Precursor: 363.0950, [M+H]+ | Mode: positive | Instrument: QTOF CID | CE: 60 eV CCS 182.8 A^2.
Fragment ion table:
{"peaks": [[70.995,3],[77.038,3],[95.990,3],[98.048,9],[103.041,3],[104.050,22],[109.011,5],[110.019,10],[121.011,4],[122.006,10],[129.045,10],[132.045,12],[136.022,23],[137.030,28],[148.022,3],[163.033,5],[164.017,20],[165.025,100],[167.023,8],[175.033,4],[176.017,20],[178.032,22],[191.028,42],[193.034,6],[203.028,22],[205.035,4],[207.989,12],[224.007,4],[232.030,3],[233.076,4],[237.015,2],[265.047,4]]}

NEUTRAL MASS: 362.0871
PRECURSOR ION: C16H19N4O2S2+
FRAGMENTS: 207.989 C9H6NOS2+; 203.028 C10H7N2OS+; 191.028 C9H7N2OS+; 176.017 C9H6NOS+; 98.048 C4H6N2O+
FORMULA: C16H18N4O2S2
RDBE: 10
GROUPS: thioether, thiophene, pyrimidine
SMILES: CCCn1c(SCc2nnc(C)o2)nc2sc3c(c2c1=O)CCC3
